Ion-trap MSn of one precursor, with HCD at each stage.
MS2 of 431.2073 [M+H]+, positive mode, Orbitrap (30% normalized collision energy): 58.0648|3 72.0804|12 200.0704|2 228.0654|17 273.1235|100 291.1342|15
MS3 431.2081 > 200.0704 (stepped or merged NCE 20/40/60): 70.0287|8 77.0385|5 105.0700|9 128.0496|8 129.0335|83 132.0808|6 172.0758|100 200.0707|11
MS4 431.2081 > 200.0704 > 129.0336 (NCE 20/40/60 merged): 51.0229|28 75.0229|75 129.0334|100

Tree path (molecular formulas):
C25H27N4O3+ -(C13H17N3O)-> C12H10NO2+ -(C3H5NO)-> C9H5O+
1. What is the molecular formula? C25H26N4O3
2. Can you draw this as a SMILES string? Cc1c(C(O)=C2C(=O)C(=O)N(CCN(C)C)C2c2ccccc2)cnn1-c1ccccc1
